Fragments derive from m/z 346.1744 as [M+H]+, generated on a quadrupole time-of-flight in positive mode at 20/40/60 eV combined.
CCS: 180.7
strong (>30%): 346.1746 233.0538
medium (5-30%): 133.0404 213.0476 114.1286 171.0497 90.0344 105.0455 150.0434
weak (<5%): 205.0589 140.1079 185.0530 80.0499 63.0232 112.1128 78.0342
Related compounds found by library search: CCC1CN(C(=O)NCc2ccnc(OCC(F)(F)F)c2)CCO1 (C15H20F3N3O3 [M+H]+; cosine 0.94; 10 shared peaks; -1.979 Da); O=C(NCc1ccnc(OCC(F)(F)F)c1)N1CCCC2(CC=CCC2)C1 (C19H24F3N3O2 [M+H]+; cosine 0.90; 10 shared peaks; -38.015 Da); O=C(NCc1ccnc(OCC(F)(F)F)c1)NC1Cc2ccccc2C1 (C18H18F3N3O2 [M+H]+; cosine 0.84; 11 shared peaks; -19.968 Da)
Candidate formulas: C13H23F4N3O3 (-1.2 ppm), C11H28N3O7P (+1.8 ppm), C16H22F3N3O2 (+2.1 ppm), C15H27ClF3NO2 (-3.2 ppm), C10H24FN5O7 (+3.3 ppm); 48 CHNOPSFCl formulas within 10 ppm
Which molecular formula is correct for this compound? C16H22F3N3O2
Interpreted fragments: 233.0538 C9H8F3N2O2+; 213.0476 C9H7F2N2O2+; 205.0589 C8H8F3N2O+; 150.0434 C7H6N2O2+; 114.1286 C7H16N+
Which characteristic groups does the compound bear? urea; pyridine; trifluoromethyl; long alkyl chain
Compound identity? N-{[2-(2,2,2-trifluoroethoxy)pyridin-4-yl]methyl}azocane-1-carboxamide
Structure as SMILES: O=C(NCc1ccnc(OCC(F)(F)F)c1)N1CCCCCCC1
